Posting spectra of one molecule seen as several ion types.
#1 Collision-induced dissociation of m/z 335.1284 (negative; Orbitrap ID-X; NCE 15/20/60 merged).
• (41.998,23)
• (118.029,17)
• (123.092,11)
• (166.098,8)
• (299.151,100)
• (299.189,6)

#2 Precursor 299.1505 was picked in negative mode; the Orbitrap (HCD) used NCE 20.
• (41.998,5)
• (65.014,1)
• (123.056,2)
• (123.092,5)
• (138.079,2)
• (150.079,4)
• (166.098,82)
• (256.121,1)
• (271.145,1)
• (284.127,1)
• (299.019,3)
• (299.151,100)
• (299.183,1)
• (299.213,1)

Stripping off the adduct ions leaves 300.1590 from 335.1284 as [M+Cl]-, 300.1578 from 299.1505 as [M-H]-.
State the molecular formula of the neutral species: C16H20N4O2. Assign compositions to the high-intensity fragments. from the [M+Cl]- precursor, 299.151 C16H19N4O2-; 118.029 C7H4NO-; 41.998 CNO-. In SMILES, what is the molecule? COc1ccc(C=NNC(=O)c2cc(C(C)(C)C)[nH]n2)cc1.
